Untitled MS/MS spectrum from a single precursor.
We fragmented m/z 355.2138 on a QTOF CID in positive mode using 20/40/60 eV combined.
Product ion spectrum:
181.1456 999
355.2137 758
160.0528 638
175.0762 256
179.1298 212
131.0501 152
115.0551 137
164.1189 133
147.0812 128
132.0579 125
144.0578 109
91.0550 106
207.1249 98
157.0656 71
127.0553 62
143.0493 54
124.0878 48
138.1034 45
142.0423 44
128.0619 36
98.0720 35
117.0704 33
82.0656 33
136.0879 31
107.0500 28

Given [M+H]+, one obtains M = 355.2138 - 1.0073 = 354.2065 Da.
Candidate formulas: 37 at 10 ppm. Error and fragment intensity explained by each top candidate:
C17H27FN4O3 -0.6 ppm, 95%
C20H26N4O2 +2.7 ppm, 100%
C15H27ClN8 +5.1 ppm, 97%
C13H23FN10O +7.0 ppm, 100%
Tie-break: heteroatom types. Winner C20H26N4O2 (+2.7 ppm, RDBE 10); runner-up C13H23FN10O needs more element kinds.
Can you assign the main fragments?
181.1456 C9H17N4+, loss of C11H10O2
179.1298 C9H15N4+, loss of C11H12O2
175.0762 C11H11O2+, loss of C9H16N4
160.0528 C8H6N3O+, loss of C12H21NO
131.0501 C9H7O+, loss of C11H20N4O
Parts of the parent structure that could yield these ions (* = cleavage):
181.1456 *N1CCC(c2n[nH]c(CC)n2)CC1
179.1298 *N1CCC(c2n[nH]c(CC)n2)CC1
175.0762 *C(=O)C1CC1c1cccc(OC)c1
131.0501 *Oc1cccc(C2CC2*)c1
Our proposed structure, CCc1nc(C2CCN(C(=O)C3CC3c3cccc(OC)c3)CC2)n[nH]1, matches the formula C20H26N4O2.
